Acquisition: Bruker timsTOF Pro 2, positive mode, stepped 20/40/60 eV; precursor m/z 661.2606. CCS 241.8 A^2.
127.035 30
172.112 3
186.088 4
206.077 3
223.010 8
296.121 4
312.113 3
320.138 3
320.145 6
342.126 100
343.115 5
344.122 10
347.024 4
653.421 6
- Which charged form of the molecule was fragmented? [2M+Na]+
- Formula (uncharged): C16H21N3O2S
- What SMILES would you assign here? Cc1cccc2c1CC(C)(C)N(S(=O)(=O)c1ccnn1C)C2
